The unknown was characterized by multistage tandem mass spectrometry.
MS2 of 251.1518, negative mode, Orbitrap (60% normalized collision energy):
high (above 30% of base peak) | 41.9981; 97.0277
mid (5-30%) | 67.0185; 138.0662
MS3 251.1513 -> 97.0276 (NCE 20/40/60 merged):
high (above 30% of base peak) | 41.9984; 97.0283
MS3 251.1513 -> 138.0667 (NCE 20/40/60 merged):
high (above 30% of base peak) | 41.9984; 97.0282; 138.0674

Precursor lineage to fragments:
C12H19N4O2- -(C9H16NO)-> C3H3N3O-
C12H19N4O2- -(C6H11NO)-> C6H8N3O-
ADDUCT	[M-H]-
FORMULA	C12H20N4O2
SMILES	CC(C)CCNC(=O)C1CCn2c(n[nH]c2=O)C1
